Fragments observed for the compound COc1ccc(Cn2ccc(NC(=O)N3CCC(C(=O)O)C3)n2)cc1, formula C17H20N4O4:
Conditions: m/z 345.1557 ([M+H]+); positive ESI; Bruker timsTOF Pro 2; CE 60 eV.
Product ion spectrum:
strong (>30%): 121.065
medium (5-30%): 77.039 78.046 91.055
weak (<5%): 106.042
Ion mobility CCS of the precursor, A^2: 186.9
